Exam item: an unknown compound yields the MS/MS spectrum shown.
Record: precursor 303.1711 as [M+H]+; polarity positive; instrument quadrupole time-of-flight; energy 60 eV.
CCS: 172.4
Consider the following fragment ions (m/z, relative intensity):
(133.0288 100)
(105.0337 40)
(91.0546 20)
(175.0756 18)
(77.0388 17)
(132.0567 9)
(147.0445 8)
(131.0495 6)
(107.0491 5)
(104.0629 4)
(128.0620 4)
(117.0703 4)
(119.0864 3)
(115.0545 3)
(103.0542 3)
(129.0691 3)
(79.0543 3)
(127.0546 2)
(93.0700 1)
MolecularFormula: C17H22N2O3. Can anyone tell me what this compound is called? 2-[1-(3,3-dimethyl-2,3-dihydro-1-benzofuran-7-carbonyl)pyrrolidin-3-yl]acetamide. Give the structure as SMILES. CC1(C)COc2c(C(=O)N3CCC(CC(N)=O)C3)cccc21.
